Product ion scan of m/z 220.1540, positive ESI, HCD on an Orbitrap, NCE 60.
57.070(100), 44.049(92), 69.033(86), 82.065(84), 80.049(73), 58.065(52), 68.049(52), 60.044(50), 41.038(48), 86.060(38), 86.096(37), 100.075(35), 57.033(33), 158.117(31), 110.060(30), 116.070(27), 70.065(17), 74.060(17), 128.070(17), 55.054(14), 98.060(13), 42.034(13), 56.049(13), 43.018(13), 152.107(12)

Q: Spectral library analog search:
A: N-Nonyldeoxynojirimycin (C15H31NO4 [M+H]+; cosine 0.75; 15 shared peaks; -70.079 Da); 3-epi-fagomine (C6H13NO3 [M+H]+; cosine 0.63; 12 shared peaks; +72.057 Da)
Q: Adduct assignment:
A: [M+H]+
Q: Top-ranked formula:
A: C10H21NO4
Q: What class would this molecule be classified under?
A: Organoheterocyclic compounds > Piperidines
Q: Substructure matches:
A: alcohol, tertiary amine, piperidine
Q: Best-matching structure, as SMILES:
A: CCCCN1CC(O)C(O)C(O)C1CO
Q: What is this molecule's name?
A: Miglustat
